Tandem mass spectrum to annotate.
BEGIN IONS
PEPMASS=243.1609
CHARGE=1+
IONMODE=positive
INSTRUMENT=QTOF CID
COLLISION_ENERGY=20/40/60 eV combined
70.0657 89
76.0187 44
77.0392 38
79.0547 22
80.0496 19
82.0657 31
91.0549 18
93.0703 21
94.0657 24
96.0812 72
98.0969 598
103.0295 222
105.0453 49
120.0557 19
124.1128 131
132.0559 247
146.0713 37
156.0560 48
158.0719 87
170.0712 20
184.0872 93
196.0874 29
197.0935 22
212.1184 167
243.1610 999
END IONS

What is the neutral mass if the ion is [M+H]+? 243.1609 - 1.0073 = 242.1536 Da.
We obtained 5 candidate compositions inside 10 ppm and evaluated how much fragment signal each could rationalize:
C14H18N4 +2.0 ppm, 98%
C11H19FN4O -2.7 ppm, 49%
C13H23ClN2 -5.6 ppm, 47%
C8H20F2N4O2 -7.5 ppm, 0%
C13H22O4 +7.5 ppm, 2%
C14H18N4 is favoured by the fragmentation data (+2.0 ppm; RDBE 8).
Working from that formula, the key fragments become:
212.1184 C13H14N3+, loss of methylamine (CH5N)
184.0872 C11H10N3+, loss of C3H9N
158.0719 C9H8N3+, loss of C5H11N
132.0559 C7H6N3+, loss of C7H13N
124.1128 C8H14N+, loss of C6H5N3
103.0295 C6H3N2+, loss of C8H16N2
98.0969 C6H12N+, loss of C8H7N3
96.0812 C6H10N+, loss of C8H9N3
70.0657 C4H8N+, loss of C10H11N3; pyrrolinium (proline/pyrrolidine immonium)
Explained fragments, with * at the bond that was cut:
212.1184 *C1CCC(*)CN(c2ccc(C#N)cn2)CC1
158.0719 *CCN(C*)c1ccc(C#N)cn1
124.1128 *CCC1CCC(C*)N1C
103.0295 *c1ccc(C#N)cn1
The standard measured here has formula C14H18N4 and structure C1CC2CCN(c3ccc(C#N)cn3)CC1N2C.
